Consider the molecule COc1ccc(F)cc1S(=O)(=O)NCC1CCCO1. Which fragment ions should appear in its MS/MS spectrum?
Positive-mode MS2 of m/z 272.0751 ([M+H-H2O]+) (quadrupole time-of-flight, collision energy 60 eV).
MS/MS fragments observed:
65.039,14 68.049,2 73.007,3
74.014,25 75.023,100 77.039,27
81.015,4 82.019,3 82.064,4
95.029,94 96.039,8 110.014,20
110.019,10 123.034,7 125.016,4
138.037,3
CCS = 150.8
